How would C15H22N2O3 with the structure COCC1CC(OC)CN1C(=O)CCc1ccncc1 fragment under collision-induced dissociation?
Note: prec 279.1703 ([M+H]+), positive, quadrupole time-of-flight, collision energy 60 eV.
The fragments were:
106.0655:100[C7H8N+] 93.0578:3[C6H7N+] 82.0659:3[C5H8N+] 80.0503:5[C5H6N+] 79.0550:6[C6H7+] 78.0345:9[C5H4N+] 77.0393:15[C6H5+]
Collision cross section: 169.8
